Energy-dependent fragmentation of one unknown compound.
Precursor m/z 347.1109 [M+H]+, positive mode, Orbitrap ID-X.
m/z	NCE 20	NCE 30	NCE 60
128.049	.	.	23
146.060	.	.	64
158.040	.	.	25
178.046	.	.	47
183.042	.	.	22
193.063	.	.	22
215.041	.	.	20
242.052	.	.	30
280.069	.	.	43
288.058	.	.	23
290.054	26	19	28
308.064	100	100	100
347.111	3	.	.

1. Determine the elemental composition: C17H13F3N4O
2. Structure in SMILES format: c1cccc(-c2cc(C(F)(F)F)n3ncc(C(=O)NCC=C)c3n2)c1
